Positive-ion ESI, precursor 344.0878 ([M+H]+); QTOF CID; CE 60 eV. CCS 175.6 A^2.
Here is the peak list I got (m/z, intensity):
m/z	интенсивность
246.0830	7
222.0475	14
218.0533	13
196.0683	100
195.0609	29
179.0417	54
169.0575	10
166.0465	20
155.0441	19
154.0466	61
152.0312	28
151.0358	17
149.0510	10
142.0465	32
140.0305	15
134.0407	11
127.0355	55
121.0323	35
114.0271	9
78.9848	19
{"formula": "C14H15F2N3O3S", "smiles": "CS(=O)(=O)CCCC(=O)Nc1cc(-c2cccc(F)c2F)n[nH]1", "name": "N-[3-(2,3-difluorophenyl)-1H-pyrazol-5-yl]-4-methanesulfonylbutanamide"}
